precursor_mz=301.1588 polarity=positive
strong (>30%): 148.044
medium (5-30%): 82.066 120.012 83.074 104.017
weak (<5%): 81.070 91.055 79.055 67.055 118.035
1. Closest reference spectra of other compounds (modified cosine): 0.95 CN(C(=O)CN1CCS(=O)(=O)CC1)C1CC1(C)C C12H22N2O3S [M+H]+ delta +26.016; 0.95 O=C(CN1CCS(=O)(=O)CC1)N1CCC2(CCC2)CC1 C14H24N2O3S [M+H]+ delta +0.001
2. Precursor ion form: [M+H]+
3. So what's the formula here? C14H24N2O3S
4. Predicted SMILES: O=C(CN1CCS(=O)(=O)CC1)NCC1(C2CC2)CCC1
5. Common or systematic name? N-[(1-cyclopropylcyclobutyl)methyl]-2-(1,1-dioxo-1lambda6-thiomorpholin-4-yl)acetamide
6. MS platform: Bruker timsTOF Pro 2
7. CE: 60 eV
8. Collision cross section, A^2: 179.2
